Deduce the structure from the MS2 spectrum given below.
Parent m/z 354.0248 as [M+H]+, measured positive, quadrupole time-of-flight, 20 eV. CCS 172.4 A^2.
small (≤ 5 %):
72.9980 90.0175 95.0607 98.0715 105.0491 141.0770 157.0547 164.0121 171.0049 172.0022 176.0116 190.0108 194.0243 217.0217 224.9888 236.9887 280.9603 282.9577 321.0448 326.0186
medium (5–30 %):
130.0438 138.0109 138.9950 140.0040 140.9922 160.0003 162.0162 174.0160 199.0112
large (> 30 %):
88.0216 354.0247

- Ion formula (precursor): C13H13ClN5OS2+
- Fragment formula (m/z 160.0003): C4H6N3S2+
- Neutral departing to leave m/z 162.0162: C9H5ClN2O
- Formula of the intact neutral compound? C13H12ClN5OS2
- What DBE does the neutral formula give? 10
- Propose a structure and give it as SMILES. CN(C)c1nnc(SCc2noc(-c3ccccc3Cl)n2)s1
